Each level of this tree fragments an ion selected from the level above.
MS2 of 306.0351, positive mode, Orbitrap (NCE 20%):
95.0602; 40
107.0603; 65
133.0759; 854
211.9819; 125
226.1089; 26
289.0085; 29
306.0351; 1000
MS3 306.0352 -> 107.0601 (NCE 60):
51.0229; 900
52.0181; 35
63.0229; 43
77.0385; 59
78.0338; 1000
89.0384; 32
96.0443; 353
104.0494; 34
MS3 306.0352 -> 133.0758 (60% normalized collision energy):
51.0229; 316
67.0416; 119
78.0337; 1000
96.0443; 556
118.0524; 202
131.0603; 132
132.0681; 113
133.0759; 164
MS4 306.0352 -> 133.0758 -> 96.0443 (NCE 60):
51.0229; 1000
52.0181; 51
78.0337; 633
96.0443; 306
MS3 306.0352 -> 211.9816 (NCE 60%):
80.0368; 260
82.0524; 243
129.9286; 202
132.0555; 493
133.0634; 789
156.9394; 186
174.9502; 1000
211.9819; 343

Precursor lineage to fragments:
C12H13BrN5+ -(C6H6BrN3)-> C6H7N2+
C12H13BrN5+ -(C4H4BrN3)-> C8H9N2+
C12H13BrN5+ -(C5H6N2)-> C7H7BrN3+
1. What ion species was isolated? [M+H]+
2. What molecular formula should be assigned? C12H12BrN5
3. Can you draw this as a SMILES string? Brc1cnc(NC2CN(c3ccccn3)C2)nc1
